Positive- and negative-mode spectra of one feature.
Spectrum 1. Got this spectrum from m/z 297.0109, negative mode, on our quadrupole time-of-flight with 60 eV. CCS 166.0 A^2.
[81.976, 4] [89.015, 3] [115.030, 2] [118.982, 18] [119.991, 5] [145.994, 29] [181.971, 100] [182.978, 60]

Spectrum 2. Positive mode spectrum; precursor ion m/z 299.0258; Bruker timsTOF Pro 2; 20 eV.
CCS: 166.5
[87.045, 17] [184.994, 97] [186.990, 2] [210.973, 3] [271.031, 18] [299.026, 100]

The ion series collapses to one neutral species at 298.0182 from 297.0109 as [M-H]-, 298.0185 from 299.0258 as [M+H]+.
Formula	C12H11ClN2O3S
Fragments	from the [M+H]+ precursor, 271.031 C11H12ClN2O2S+; 210.973 C8H4ClN2OS+; 184.994 C7H6ClN2S+; 87.045 C4H7O2+
Smiles	n1c(NC(=O)C2COCCO2)sc2ccc(Cl)cc12
